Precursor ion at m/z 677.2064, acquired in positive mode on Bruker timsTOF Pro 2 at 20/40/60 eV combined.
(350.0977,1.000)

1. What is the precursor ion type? [2M+Na]+
2. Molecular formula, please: C16H16F3NO3
